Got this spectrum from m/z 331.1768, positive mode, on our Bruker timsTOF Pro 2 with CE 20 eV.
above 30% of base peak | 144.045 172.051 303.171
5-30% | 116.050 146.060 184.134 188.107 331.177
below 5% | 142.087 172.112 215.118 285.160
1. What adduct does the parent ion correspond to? [M+H]+
2. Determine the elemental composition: C17H22N4O3
3. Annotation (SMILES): COCC1CN(C(=O)c2ccccc2-n2ccnn2)CC(C)(C)O1
